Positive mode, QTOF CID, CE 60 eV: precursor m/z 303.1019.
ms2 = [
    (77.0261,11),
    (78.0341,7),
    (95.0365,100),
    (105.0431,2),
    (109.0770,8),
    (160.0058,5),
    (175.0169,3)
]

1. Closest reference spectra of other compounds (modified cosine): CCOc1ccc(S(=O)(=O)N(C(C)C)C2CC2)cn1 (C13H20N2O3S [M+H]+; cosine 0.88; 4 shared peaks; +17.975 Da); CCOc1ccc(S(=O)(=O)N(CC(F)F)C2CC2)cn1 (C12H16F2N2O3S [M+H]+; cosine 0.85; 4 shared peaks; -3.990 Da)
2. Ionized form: [M+H]+
3. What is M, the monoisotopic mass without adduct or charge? 302.0936
4. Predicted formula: C12H18N2O5S
5. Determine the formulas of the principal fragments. 160.0058 C5H6NO3S+; 95.0365 C5H5NO+; 78.0341 C5H4N+; 77.0261 C5H3N+
6. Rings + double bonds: 5
7. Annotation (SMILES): CCOc1ccc(S(=O)(=O)NC(C(=O)O)C(C)C)cn1
8. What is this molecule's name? (2S)-2-(6-ethoxypyridine-3-sulfonamido)-3-methylbutanoic acid
